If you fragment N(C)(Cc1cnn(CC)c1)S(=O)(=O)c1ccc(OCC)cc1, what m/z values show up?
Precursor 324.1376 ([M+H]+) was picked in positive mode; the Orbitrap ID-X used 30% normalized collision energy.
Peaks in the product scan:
strong (>30%): 185.0266
medium (5-30%): 109.0759 228.0689 324.1375
weak (<5%): 137.0596 138.1025 139.1103 149.0708
